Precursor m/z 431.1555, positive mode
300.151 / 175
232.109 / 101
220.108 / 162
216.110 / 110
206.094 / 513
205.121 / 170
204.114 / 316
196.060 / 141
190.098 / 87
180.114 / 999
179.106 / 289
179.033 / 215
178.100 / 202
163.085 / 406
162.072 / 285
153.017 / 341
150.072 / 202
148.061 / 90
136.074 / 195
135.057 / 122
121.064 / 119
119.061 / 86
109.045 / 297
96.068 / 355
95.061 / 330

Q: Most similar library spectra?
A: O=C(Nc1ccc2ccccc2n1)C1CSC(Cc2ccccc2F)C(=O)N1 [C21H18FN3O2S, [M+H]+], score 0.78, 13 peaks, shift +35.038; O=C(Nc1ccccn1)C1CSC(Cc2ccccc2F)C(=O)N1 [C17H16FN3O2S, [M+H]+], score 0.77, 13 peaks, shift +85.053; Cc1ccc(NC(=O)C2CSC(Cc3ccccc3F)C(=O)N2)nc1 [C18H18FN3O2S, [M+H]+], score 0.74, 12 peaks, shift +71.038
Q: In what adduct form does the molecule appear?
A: [M+H]+
Q: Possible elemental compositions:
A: C16H26F4N4OS2 (-0.4 ppm), C21H23FN4O3S (+1.7 ppm), C14H31N4O5PS2 (+2.0 ppm), C13H24F2N6O6S (+8.4 ppm), C11H26F4N6O3S2 (+8.9 ppm); 213 CHNOPSFCl formulas within 10 ppm
Q: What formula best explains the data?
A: C21H23FN4O3S
Q: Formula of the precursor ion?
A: C21H24FN4O3S+
Q: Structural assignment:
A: O=C(Nc1ccc(N2CCOCC2)cn1)C1CSC(Cc2ccccc2F)C(=O)N1
Q: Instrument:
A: Bruker timsTOF Pro 2
Q: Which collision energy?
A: 60 eV
Q: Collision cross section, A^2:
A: 209.6
